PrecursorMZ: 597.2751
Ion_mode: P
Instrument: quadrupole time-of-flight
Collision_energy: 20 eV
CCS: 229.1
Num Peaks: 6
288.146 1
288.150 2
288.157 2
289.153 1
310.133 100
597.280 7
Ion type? [2M+Na]+. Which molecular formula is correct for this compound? C16H18FN3O. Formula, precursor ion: C32H36F2N6NaO2+. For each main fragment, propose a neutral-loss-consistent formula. 310.133 C16H18FN3NaO+.
